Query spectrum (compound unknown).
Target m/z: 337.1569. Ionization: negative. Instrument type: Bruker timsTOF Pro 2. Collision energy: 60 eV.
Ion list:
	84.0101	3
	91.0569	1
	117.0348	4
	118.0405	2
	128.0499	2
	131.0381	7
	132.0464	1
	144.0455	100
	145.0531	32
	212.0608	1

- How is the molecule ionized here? [M-H]-
- Assigned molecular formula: C20H22N2O3
- Resolved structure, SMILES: COc1ccc2[nH]cc(CC(=O)NCC(O)Cc3ccccc3)c2c1
